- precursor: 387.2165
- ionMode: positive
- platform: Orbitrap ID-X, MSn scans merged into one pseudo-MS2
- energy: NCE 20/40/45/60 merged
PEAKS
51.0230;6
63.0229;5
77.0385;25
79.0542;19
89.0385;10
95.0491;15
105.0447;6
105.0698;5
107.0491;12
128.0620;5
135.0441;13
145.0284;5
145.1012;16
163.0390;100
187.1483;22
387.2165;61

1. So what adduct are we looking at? [M+H-H2O]+
2. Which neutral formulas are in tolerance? C23H32O6 (-0.2 ppm), C19H28F4N4O (-0.3 ppm), C14H34F2N6OS2 (-1.4 ppm), C17H33N4O5P (+2.3 ppm); 38 CHNOPSFCl formulas within 5 ppm
3. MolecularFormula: C23H32O6
4. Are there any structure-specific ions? 77.0385 = phenyl
5. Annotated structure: CC1CCC2C(C)(C)C(O)C(O)CC2(C)C12Cc1c(O)cc(CO)c(C=O)c1O2
6. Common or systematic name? Mer NF5003B
7. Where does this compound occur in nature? Stachybotrys chartarum
